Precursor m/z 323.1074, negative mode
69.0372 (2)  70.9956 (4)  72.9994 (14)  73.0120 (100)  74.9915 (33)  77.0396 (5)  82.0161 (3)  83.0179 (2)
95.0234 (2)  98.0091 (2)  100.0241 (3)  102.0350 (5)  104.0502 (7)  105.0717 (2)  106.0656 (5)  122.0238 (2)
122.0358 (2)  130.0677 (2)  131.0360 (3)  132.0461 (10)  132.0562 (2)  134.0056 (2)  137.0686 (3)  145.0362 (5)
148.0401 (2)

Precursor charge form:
[M-H]-
Best-fit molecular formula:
C15H20N2O4S
Identify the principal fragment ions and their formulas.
74.9915 C2H3OS-; 73.0120 C3H5S-; 72.9994 C2H3NS-
Going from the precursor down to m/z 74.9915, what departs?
C13H16N2O3
Enter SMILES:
N(Cc1cccc(C(=O)O)c1)C(=O)N1CCS(=O)CC(C)C1
MS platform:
Bruker timsTOF Pro 2
Energy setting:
60 eV
Collision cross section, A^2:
174.1
